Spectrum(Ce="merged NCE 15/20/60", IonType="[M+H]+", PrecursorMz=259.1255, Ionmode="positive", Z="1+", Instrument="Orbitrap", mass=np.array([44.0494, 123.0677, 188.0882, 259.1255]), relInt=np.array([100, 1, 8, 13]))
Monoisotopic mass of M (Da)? 258.1180
Proposed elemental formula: C12H16F2N2O2
What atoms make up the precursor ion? C12H17F2N2O2+
Label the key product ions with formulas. 188.0882 C9H12F2NO+, 44.0494 C2H6N+
What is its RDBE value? 5
2D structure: Cc1ccc(NC(=O)C(C)N)cc1OCC(F)F
